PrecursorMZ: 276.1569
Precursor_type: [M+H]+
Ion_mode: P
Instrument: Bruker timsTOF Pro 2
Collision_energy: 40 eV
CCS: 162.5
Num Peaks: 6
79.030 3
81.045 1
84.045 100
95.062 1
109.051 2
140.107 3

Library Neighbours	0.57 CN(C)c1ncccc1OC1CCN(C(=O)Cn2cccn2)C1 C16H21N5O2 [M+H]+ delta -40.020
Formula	C12H17N7O
Precursor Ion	C12H18N7O+
Smiles	CC(C)(C)N1CC(Nc2ccc3nnnn3n2)CC1=O
Name	1-tert-butyl-4-({[1,2,3,4]tetrazolo[1,5-b]pyridazin-6-yl}amino)pyrrolidin-2-one
